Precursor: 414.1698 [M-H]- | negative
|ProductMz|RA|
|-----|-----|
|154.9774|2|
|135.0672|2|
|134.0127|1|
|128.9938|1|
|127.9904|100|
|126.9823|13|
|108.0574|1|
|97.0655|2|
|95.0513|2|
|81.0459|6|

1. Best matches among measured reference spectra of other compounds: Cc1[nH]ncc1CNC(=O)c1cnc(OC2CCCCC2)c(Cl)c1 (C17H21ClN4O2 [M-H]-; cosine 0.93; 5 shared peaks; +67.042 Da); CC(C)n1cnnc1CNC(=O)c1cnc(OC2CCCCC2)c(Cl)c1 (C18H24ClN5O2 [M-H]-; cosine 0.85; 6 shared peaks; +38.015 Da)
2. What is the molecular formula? C21H26ClN5O2
3. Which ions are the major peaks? 127.9904 C5H3ClNO-
4. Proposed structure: O=C(NCc1nnc(C2CC2)n1C1CC1)c1cnc(OC2CCCCC2)c(Cl)c1
5. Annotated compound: 5-chloro-6-(cyclohexyloxy)-N-[(4,5-dicyclopropyl-4H-1,2,4-triazol-3-yl)methyl]pyridine-3-carboxamide
6. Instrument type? Bruker timsTOF Pro 2
7. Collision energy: 60 eV
8. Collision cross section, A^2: 213.6
